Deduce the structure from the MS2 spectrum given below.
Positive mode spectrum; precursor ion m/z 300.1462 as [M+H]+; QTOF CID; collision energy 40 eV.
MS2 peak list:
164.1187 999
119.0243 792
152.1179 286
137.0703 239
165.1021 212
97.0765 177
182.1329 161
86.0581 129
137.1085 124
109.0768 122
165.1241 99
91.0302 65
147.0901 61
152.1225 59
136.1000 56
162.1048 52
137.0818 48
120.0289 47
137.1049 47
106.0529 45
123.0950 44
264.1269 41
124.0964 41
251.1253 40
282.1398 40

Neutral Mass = 299.1382
Precursor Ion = C15H18N5O2+
Fragments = 165.1021 C9H13N2O+; 164.1187 C9H14N3+; 152.1179 C8H14N3+; 137.1085 C8H13N2+; 137.0703 C7H9N2O+; 119.0243 C6H3N2O+; 109.0768 C6H9N2+; 97.0765 C5H9N2+
Formula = C15H17N5O2
Rdbe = 10
Groups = amide; nitrile; imidazole
Smiles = c1c(C(=O)NC2CCOC2c2nccn2CC)c[nH]c1C#N
